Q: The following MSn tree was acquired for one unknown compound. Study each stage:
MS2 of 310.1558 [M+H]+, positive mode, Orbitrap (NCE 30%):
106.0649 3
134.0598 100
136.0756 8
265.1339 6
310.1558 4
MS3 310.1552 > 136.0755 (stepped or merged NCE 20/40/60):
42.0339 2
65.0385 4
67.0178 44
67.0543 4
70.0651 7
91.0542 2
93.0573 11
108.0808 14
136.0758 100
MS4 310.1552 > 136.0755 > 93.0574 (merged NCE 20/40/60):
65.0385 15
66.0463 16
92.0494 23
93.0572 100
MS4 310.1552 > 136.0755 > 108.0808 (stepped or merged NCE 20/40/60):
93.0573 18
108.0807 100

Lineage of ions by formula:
C18H20N3O2+ -(C10H10N2O)-> C8H10NO+ -(C2H3O)-> C6H7N+
C18H20N3O2+ -(C10H10N2O)-> C8H10NO+ -(CO)-> C7H10N+
Empirical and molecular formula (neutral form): C18H19N3O2
SMILES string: C1(C(N)=O)Cc2ccccc2CN1C(=O)c1ccc(C)nc1C
